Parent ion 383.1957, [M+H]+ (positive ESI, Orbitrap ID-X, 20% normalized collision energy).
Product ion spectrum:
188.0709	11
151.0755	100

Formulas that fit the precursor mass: C18H30F3O3P (-0.1 ppm), C17H35ClN2OS2 (+1.3 ppm), C23H27FN2S (+1.4 ppm), C22H26N2O4 (-2.2 ppm), C16H31ClN2O6 (+3.6 ppm); 34 CHNOPSFCl formulas within 5 ppm. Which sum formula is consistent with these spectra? C22H26N2O4. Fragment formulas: 188.0709 C11H10NO2+; 151.0755 C9H11O2+. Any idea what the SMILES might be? CCN(Cc1ccc(OC)c(OC)c1)C(=O)c1ccc2c(c1)CCCC(=O)N2.
